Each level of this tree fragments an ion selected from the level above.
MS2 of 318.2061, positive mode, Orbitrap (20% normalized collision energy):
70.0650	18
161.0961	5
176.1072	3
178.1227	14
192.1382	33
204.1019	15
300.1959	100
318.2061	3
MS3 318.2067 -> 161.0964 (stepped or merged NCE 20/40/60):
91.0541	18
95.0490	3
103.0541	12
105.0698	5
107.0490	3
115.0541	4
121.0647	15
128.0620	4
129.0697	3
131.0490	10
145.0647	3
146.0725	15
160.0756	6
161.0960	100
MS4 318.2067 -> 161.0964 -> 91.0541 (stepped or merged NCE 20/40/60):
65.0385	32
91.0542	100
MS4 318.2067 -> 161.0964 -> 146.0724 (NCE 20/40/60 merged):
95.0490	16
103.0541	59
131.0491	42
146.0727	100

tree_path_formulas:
C19H28NO3+ -(C8H15NO2)-> C11H13O+ -(C4H6O)-> C7H7+
C19H28NO3+ -(C8H15NO2)-> C11H13O+ -(CH3)-> C10H10O+
Question: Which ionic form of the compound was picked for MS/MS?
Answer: [M+H]+
Question: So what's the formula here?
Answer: C19H27NO3
Question: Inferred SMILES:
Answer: COc1ccccc1C1CCCN1C(=O)CC1(O)CCCCC1
Question: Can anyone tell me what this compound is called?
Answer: 2-(1-hydroxycyclohexyl)-1-[2-(2-methoxyphenyl)pyrrolidin-1-yl]ethan-1-one
